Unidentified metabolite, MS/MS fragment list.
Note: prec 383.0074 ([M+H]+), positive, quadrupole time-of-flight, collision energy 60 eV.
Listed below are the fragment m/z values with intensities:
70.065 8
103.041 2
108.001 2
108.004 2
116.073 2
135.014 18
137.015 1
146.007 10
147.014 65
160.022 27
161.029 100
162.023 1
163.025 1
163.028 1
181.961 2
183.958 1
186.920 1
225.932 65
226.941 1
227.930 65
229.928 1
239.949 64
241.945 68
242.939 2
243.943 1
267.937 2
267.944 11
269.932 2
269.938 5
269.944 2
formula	C15H15BrN2O3S
smiles	C(CC(=O)N1CCCC1C(=O)O)c1nc2cc(Br)ccc2s1
